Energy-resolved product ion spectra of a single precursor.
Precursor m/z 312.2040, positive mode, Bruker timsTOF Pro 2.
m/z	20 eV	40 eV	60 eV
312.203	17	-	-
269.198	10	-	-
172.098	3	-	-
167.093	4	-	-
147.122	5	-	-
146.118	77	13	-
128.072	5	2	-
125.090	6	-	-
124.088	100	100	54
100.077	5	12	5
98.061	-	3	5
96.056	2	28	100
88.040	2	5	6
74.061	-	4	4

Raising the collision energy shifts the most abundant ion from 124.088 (C6H10N3+) to 96.056 (C4H6N3+).
1. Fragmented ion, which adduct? [M+H]+
2. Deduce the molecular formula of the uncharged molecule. C14H25N5O3
3. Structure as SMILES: CCOCC1CN(C(=O)NCc2nn(CC)nc2C)CCO1
4. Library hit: 2-(ethoxymethyl)-N-[(2-ethyl-5-methyl-2H-1,2,3-triazol-4-yl)methyl]morpholine-4-carboxamide
